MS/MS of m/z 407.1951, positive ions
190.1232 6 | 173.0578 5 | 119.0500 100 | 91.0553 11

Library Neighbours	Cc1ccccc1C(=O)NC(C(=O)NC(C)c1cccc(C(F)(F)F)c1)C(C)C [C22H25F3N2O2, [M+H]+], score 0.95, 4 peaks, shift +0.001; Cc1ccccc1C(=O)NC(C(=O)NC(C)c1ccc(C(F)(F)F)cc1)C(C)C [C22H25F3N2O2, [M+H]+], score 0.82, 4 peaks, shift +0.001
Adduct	[M+H]+
Candidate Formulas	C22H25F3N2O2 (+2.5 ppm), C20H22N8O2 (+3.1 ppm), C24H26N2O4 (-3.5 ppm), C13H32Cl2N6O4 (+4.0 ppm), C12H30N4O11 (-8.1 ppm); 118 CHNOPSFCl formulas within 10 ppm
Formula	C22H25F3N2O2
Smiles	Cc1ccccc1C(=O)NC(C(=O)NCCc1ccc(C(F)(F)F)cc1)C(C)C
Instrument	Bruker timsTOF Pro 2
Collision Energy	40 eV
Ccs	192.2
